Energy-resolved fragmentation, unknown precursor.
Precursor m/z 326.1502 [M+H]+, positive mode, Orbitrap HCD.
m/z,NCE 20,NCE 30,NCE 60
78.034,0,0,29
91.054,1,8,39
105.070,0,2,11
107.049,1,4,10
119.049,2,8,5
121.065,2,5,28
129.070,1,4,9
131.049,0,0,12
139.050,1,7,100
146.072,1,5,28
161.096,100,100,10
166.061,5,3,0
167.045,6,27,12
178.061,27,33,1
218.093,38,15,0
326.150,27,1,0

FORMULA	C18H19N3O3
SMILES	COc1ccc(C2CCN(C(=O)c3ccc(C(N)=O)cn3)C2)cc1
